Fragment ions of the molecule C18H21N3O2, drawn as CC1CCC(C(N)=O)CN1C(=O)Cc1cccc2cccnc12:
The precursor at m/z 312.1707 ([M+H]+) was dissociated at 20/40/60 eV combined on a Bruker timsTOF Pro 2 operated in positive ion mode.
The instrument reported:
<mz_values>115.054 116.051 141.058 142.066 170.061</mz_values>
<intensity_values>5 3 5 100 75</intensity_values>
Ion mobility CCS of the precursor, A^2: 171.0
